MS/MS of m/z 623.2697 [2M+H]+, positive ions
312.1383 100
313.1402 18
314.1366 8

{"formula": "C14H21N3O3S", "instrument": "Bruker timsTOF Pro 2", "collision_energy": "20 eV", "ccs": "240.8"}
